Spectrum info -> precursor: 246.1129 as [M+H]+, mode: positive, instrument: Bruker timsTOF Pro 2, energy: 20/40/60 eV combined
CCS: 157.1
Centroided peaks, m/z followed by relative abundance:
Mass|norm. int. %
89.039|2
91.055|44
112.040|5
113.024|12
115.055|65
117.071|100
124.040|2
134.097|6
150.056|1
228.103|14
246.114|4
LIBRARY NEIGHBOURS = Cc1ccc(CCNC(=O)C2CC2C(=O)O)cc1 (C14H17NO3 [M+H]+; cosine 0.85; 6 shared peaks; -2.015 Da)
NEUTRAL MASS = 245.1052
CANDIDATE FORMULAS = C7H15N7OS (-1.0 ppm), C14H15NO3 (+1.8 ppm), C12H17F2NS (+2.6 ppm), C9H16ClN5O (+5.2 ppm); 12 CHNOPSFCl formulas within 10 ppm
FORMULA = C14H15NO3
DIAGNOSTIC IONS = 91.055 = benzyl/tropylium
SMILES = O=C(O)C1CC1C(=O)NCC1Cc2ccccc21
